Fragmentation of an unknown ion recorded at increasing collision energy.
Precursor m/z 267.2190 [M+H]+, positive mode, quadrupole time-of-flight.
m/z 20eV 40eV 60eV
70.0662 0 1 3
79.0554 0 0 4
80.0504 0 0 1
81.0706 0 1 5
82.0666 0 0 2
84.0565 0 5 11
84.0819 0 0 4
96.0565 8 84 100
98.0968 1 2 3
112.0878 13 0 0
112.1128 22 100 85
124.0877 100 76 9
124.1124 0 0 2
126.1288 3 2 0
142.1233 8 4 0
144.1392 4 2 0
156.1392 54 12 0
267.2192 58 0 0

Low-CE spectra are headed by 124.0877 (C6H10N3+); high-CE spectra are headed by 96.0565 (C4H6N3+).
fragments	156.1392 C9H18NO+; 124.0877 C6H10N3+; 112.1128 C7H14N+; 112.0878 C5H10N3+; 96.0565 C4H6N3+; 84.0565 C3H6N3+
formula	C14H26N4O
smiles	CCn1nnc(C)c1CN1C(C)CCCC1CCO
